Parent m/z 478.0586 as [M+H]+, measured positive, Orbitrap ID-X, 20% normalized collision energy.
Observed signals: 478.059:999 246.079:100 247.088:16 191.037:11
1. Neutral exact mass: 477.0510
2. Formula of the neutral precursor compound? C19H16ClN5O6S
3. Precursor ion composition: C19H17ClN5O6S+
4. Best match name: VR23
5. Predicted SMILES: O=[N+]([O-])c1ccc(S(=O)(=O)N2CCN(c3ccnc4cc(Cl)ccc34)CC2)c([N+](=O)[O-])c1
